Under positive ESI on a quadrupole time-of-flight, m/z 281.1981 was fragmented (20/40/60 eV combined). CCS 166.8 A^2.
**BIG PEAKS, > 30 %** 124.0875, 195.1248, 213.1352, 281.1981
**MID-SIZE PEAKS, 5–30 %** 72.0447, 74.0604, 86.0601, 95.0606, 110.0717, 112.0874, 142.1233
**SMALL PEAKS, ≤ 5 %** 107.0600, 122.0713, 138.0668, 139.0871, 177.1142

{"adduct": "[M+H]+", "neutral_mass": "280.1899", "candidate_formulas": "C11H25FN4O3 (-0.9 ppm), C12H29N2O3P (-2.7 ppm), C14H24N4O2 (+3.2 ppm), C13H28O6 (+8.0 ppm), C11H28N4O2S (-8.8 ppm); 8 CHNOPSFCl formulas within 10 ppm", "formula": "C14H24N4O2", "precursor_ion": "C14H25N4O2+", "fragments": "213.1352 C9H17N4O2+; 195.1248 C9H15N4O+; 124.0875 C6H10N3+; 112.0874 C5H10N3+; 95.0606 C5H7N2+", "smiles": "C1(C)(CC)COCCN1CC(=O)Nc1c(C)n[nH]c1C", "name": "N-(3,5-dimethyl-1H-pyrazol-4-yl)-2-(3-ethyl-3-methylmorpholin-4-yl)acetamide"}
